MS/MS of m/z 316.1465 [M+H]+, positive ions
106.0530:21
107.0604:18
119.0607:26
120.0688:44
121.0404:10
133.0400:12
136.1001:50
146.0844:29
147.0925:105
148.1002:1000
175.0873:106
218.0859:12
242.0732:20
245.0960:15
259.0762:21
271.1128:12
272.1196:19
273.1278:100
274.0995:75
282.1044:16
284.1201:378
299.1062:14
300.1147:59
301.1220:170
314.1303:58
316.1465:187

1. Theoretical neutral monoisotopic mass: 315.1383
2. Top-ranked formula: C17H18FN3O2
3. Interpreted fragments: 301.1220 C16H16FN3O2+, 284.1201 C16H15FN3O+, 274.0995 C14H13FN3O2+
4. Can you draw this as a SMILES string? COc1cc(F)ccc1NC(=O)c1ccc(N2CCCC2)nc1
5. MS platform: Bruker timsTOF Pro 2
6. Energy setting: 40 eV
7. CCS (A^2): 180.6
